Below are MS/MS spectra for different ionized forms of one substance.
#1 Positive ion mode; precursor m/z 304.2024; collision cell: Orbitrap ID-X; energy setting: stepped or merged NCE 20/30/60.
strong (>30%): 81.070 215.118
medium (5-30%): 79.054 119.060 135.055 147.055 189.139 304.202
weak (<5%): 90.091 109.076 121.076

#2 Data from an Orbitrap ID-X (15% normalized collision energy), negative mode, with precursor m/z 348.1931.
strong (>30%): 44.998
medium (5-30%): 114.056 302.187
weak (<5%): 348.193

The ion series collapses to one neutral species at 303.1951 from 304.2024 as [M+H]+, 303.1949 from 348.1931 as [M+HCOO]-.
Write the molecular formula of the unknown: C17H25N3O2
Formula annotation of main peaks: from the [M+H]+ precursor, 215.118 C13H15N2O+, 189.139 C12H17N2+, 147.055 C8H7N2O+, 81.070 C6H9+, 79.054 C6H7+
Putative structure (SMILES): CC(O)CCNC(=O)Nc1ccccc1N1CC2CCC1C2
